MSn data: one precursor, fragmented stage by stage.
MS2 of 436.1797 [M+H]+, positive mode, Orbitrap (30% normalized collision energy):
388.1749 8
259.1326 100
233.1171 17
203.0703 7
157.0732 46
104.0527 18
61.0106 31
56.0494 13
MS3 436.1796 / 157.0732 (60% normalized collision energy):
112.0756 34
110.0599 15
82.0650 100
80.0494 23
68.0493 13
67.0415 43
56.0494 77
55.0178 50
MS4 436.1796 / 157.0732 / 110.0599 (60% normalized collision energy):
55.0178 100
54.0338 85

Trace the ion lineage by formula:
C22H30NO6S+, minus C15H19O3S gives C7H11NO3+, minus CH3O2 gives C6H8NO+
Formula	C22H29NO6S
Class	Organic acids and derivatives / Carboxylic acids and derivatives
Smiles	CCCCc1cc(=O)oc2c(C)c(OC(C)C(=O)NC(CCSC)C(=O)O)ccc12
Name	EiM07-16990
